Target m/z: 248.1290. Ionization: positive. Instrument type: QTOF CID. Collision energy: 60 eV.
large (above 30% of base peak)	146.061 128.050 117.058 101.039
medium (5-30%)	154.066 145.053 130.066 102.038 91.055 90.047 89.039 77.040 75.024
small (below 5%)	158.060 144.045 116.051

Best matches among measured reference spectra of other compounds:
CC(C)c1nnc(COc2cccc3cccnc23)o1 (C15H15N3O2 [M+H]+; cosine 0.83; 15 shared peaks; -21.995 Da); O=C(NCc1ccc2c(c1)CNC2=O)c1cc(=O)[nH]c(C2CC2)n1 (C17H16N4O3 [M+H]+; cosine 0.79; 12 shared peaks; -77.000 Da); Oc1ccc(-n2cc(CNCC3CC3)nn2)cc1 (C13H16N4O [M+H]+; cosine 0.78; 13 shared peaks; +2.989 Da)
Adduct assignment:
[M+H]+
Mass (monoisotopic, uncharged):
247.1208
Formula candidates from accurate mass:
C7H17N7OS (+0.8 ppm), C14H17NO3 (+3.6 ppm), C7H14FN7O2 (+9.8 ppm); 9 CHNOPSFCl formulas within 10 ppm
Determine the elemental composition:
C14H17NO3
Note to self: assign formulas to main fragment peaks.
154.066 C11H8N+; 146.061 C9H8NO+; 145.053 C9H7NO+; 130.066 C9H8N+; 128.050 C9H6N+; 117.058 C8H7N+; 116.051 C8H6N+; 77.040 C6H5+
Is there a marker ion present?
77.040 = phenyl
Can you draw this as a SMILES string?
CCOCC(O)COc1cccc2cccnc12
